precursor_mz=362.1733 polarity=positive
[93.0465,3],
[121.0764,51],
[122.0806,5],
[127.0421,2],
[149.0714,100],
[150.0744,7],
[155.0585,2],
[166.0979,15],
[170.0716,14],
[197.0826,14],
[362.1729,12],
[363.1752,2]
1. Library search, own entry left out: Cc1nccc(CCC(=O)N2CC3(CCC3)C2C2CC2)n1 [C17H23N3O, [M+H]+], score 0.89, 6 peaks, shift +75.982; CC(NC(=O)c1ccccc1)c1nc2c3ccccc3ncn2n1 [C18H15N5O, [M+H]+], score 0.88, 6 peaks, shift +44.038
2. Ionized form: [M+H]+
3. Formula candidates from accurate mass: C13H24ClF4N5 (+1.1 ppm), C19H19N7O (+2.5 ppm), C21H25F2NS (-4.3 ppm), C15H24F5NO3 (-4.5 ppm); 60 CHNOPSFCl formulas within 10 ppm
4. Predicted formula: C19H19N7O
5. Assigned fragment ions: 166.0979 C8H12N3O+; 149.0714 C8H9N2O+; 121.0764 C7H9N2+
6. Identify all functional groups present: amide; benzene ring; pyrazole; pyrimidine
7. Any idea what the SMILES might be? Cc1nccc(CCC(=O)Nc2n[nH]c3c2c(-c2ccccc2)nn3C)n1
8. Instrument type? Bruker timsTOF Pro 2
9. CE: 20/40/60 eV combined
10. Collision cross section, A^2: 175.0
